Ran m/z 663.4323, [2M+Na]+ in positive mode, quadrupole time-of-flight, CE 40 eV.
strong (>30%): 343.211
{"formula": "C17H28N4O2", "precursor_ion": "C34H56N8NaO4+"}
